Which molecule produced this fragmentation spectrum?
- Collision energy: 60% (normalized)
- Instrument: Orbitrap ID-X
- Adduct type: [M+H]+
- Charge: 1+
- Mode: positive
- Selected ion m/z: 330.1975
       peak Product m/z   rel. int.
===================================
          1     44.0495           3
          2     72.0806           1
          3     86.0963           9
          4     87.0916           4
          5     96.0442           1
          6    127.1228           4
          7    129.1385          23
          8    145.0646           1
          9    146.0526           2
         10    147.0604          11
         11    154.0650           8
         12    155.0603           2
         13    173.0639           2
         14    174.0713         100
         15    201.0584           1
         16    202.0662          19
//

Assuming [M+H]+, what neutral mass results? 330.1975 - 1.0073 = 329.1902 Da.
10 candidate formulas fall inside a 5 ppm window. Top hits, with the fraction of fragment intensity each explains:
C19H24FN3O -0.4 ppm, 99%
C9H22F3N9O +0.9 ppm, 45%
C11H26ClF2N7 -1.2 ppm, 33%
Final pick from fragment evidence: C19H24FN3O, at -0.4 ppm, RDBE 9.
Key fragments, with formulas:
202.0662 C12H9FNO+, loss of C7H16N2
174.0713 C11H9FN+, loss of C8H16N2O
154.0650 C11H8N+, loss of C8H17FN2O
129.1385 C7H17N2+, loss of C12H8FNO
127.1228 C7H15N2+, loss of C12H10FNO
87.0916 C4H11N2+, loss of C15H14FNO
86.0963 C5H12N+, loss of C14H13FN2O
44.0495 C2H6N+, loss of C17H19FN2O
Each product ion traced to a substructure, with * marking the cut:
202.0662 *C(=O)Cc1cccn1-c1ccc(F)cc1
174.0713 *Cc1cccn1-c1ccc(F)cc1
154.0650 *Cc1cccn1-c1ccc(*)cc1
129.1385 *N1CCN(CCC)CC1
Pretty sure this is 2-[1-(4-FLUOROPHENYL)-1H-PYRROL-2-YL]-1-(4-PROPYLPIPERAZIN-1-YL)ETHAN-1-ONE, C19H24FN3O, SMILES CCCN1CCN(C(=O)Cc2cccn2-c2ccc(F)cc2)CC1.
